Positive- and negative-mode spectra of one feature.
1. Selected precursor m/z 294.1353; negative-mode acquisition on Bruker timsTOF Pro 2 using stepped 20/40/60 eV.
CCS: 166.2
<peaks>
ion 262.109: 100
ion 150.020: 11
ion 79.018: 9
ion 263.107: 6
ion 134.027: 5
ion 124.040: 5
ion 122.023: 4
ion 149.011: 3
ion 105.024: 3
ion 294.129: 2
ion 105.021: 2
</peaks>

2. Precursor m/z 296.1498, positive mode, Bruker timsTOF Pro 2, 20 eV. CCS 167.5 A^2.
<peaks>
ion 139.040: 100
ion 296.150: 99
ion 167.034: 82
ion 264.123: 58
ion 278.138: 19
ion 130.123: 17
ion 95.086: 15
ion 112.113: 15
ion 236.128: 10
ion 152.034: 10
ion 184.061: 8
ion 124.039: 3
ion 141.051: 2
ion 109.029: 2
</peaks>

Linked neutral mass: 295.1426 from 294.1353 as [M-H]-, 295.1425 from 296.1498 as [M+H]+
formula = C15H21NO5
fragments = from the [M-H]- precursor, 262.109 C14H16NO4-; 150.020 C7H4NO3-; 134.027 C7H4NO2-; 124.040 C6H6NO2-; 79.018 C5H3O-
smiles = c1cc(C(=O)NC2CCCCC2CO)c(CC(=O)OC)o1
